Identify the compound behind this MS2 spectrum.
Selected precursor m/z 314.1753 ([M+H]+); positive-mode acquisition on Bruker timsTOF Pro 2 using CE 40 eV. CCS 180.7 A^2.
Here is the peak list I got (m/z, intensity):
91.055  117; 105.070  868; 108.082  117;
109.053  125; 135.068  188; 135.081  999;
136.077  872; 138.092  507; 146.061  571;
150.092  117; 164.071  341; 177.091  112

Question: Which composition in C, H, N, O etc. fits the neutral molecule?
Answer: C19H23NO3
Question: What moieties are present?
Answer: amide, phenol, benzene ring
Question: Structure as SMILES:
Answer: CCc1cc(O)ccc1NC(=O)CCOc1ccc(C)cc1C
